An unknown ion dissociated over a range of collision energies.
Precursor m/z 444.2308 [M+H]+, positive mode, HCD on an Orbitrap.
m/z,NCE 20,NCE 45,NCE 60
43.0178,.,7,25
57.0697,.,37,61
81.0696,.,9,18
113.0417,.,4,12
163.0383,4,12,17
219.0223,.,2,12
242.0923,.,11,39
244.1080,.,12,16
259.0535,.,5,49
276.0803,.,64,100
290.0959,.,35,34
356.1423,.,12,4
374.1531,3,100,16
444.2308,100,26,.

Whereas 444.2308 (C24H34N3O3S+) is the most intense fragment under gentle conditions, 276.0803 (C13H14N3O2S+) prevails under harsh ones.
1. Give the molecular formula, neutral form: C24H33N3O3S
2. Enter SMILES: CCCCCn1c(SCC(=O)C(C)(C)C)nc2cc(C(=O)N3CCCC3)ccc2c1=O
